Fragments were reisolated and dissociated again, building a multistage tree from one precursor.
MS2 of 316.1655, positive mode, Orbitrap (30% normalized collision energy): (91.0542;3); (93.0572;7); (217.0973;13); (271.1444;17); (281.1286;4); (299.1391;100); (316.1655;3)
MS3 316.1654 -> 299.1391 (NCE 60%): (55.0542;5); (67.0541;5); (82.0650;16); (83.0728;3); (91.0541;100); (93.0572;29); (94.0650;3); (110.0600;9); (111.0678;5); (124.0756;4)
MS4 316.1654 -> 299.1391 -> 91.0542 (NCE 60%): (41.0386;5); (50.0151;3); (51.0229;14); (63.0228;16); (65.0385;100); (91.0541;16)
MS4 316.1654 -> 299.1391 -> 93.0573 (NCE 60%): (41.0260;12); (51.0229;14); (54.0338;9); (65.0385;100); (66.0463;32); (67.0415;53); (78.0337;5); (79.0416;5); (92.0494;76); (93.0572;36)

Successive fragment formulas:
C17H22N3O3+ -(H3N)-> C17H19N2O3+ -(C10H12N2O3)-> C7H7+
C17H22N3O3+ -(H3N)-> C17H19N2O3+ -(C11H12NO3)-> C6H7N+
ADDUCT: [M+H]+
FORMULA: C17H21N3O3
SMILES: NC(=O)C1CCN(C2CC(=O)N(Cc3ccccc3)C2=O)CC1
